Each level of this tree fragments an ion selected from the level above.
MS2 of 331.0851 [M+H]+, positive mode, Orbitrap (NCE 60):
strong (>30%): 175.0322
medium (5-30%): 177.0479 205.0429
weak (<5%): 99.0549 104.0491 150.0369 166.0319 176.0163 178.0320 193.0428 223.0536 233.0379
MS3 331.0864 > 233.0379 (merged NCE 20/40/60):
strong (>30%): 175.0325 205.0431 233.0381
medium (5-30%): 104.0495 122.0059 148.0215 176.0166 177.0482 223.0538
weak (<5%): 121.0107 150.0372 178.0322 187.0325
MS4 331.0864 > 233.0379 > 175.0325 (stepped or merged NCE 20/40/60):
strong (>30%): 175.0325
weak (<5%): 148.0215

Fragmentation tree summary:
C15H15N4O3S+ -(C4H6N2O)-> C11H9N2O2S+ -(C2H2O2)-> C9H7N2S+
Formula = C15H14N4O3S
Smiles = C1CCc2sc3ncn(CC(=O)Nc4cc(C)on4)c(=O)c3c21
